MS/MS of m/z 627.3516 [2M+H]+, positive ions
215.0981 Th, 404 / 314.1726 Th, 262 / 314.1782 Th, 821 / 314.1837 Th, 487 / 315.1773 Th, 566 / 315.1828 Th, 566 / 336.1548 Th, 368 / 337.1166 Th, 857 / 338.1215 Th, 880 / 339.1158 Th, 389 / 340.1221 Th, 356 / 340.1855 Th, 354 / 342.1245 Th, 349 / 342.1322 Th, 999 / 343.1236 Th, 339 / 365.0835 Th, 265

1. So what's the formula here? C16H27NO3S
2. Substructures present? amide, sulfone
3. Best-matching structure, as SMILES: CC(C)CS(=O)(=O)CC(=O)NC1CC2CC1C1CCCC21
4. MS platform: Bruker timsTOF Pro 2
5. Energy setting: 20/40/60 eV combined
6. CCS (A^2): 247.7
